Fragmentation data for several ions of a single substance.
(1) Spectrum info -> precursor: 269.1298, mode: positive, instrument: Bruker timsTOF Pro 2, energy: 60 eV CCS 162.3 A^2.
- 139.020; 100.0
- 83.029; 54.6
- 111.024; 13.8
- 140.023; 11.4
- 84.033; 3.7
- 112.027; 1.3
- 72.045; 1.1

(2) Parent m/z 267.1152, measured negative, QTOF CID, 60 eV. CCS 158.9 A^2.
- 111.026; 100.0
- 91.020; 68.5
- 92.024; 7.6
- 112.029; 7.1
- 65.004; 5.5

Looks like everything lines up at 268.1225 from 269.1298 as [M+H]+; 268.1225 from 267.1152 as [M-H]- neutral.
- Formula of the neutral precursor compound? C13H17FN2O3
- Main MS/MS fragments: from the [M+H]+ precursor, 139.020 C7H4FO2+, 111.024 C6H4FO+, 83.029 C5H4F+
- Enter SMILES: CCCNC(=O)CCNC(=O)c1c(O)cccc1F
